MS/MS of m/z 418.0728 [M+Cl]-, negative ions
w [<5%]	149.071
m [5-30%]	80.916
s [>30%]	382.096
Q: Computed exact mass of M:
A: 383.1037
Q: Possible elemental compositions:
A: C20H18ClN3O3 (-0.7 ppm), C9H23ClFN5O6S (-2.0 ppm), C10H24ClFN3O7P (+2.5 ppm), C13H18ClN9OS (-2.5 ppm), C14H21F3N3O2PS (-2.7 ppm); 66 CHNOPSFCl formulas within 5 ppm
Q: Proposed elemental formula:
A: C20H18ClN3O3
Q: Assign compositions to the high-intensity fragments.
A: 382.096 C20H17ClN3O3-
Q: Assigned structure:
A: COc1ccc(-c2ccc(C=NNC(=O)CNc3ccccc3)o2)cc1Cl
Q: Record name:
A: 2-anilino-N'-{[5-(3-chloro-4-methoxyphenyl)-2-furyl]methylene}acetohydrazide
Q: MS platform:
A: Orbitrap ID-X
Q: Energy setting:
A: NCE 15%
